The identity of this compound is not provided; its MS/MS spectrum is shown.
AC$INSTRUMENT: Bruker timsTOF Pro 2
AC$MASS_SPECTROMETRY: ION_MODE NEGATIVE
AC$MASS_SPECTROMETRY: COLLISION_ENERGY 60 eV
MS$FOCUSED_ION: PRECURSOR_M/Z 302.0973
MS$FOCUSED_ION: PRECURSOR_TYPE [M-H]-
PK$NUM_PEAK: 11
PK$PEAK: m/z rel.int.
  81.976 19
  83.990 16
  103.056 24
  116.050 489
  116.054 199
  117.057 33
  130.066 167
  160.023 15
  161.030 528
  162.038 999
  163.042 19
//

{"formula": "C15H17N3O2S", "smiles": "Cc1ccnc2sc(C(=O)NCC3CCC(=O)N3)c(C)c12", "name": "3,4-dimethyl-N-{[(2R)-5-oxopyrrolidin-2-yl]methyl}thieno[2,3-b]pyridine-2-carboxamide"}
